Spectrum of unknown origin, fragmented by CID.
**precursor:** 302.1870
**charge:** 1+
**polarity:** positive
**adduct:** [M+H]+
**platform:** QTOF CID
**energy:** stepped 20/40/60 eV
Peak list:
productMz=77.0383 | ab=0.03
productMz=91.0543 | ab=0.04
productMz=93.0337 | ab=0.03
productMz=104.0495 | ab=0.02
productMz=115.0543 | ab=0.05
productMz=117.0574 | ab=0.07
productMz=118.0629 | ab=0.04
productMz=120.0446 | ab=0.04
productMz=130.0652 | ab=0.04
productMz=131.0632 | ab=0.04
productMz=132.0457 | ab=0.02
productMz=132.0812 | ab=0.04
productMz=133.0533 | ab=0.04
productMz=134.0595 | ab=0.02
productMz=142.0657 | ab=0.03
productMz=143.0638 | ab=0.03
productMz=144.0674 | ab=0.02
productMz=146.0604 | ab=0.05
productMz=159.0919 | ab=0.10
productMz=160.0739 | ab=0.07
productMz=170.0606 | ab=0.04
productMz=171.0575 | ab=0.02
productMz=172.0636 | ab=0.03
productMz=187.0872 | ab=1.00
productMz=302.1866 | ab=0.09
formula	C17H23N3O2
smiles	CCC1(CNCc2ccnn2-c2ccccc2OC)COC1
